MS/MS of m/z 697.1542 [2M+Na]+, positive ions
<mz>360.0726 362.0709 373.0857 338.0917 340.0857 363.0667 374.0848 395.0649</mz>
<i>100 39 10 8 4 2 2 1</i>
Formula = C15H16ClN3O4
Precursor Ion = C30H32Cl2N6NaO8+
Instrument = Bruker timsTOF Pro 2
Collision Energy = 20 eV
Ccs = 247.4
